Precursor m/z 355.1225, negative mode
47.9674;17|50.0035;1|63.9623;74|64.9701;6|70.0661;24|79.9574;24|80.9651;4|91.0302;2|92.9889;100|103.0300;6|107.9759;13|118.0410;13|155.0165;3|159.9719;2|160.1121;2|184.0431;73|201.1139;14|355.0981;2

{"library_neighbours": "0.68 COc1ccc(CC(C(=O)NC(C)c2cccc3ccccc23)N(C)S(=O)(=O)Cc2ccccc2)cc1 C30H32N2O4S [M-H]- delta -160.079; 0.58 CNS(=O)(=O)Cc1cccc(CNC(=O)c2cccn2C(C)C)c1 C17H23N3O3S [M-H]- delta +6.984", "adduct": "[M-H]-", "candidate_formulas": "C18H20N4O2S (-2.6 ppm), C9H19F2N8O3P (+3.4 ppm), C26H16N2 (-4.4 ppm); 42 CHNOPSFCl formulas within 5 ppm", "formula": "C18H20N4O2S", "fragments": "184.0431 C8H10NO2S-, 92.9889 CH3NO2S-, 63.9623 O2S-", "smiles": "CN(C1CCN(c2ccc(C#N)nc2)C1)S(=O)(=O)Cc1ccccc1", "instrument": "Orbitrap ID-X, MSn scans merged into one pseudo-MS2", "collision_energy": "stepped or merged NCE 20/30/40/60"}
